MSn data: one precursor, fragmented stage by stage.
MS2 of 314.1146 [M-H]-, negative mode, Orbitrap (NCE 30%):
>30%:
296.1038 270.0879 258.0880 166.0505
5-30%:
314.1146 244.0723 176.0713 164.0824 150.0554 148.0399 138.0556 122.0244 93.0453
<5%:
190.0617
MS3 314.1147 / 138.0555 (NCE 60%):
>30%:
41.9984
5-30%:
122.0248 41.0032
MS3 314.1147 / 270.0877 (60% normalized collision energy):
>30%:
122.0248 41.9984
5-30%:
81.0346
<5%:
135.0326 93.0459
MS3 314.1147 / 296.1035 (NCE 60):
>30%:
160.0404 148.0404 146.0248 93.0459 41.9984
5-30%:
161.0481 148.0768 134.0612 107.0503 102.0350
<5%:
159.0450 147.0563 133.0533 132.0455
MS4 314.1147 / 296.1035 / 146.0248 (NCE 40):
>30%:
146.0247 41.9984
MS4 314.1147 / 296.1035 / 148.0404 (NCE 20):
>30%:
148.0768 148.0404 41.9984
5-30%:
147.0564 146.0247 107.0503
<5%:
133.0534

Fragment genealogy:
C16H16N3O4-, minus C9H8N2O2 gives C7H8NO2-
C16H16N3O4-, minus C2H4O gives C14H12N3O3-
C16H16N3O4-, minus H2O gives C16H14N3O3-, minus C8H10N2O gives C8H4NO2-
C16H16N3O4-, minus H2O gives C16H14N3O3-, minus C8H8N2O gives C8H6NO2-
formula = C16H17N3O4
smiles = CC(C(=O)Nc1ccncc1)N1C(=O)C2C3CCC(O3)C2C1=O
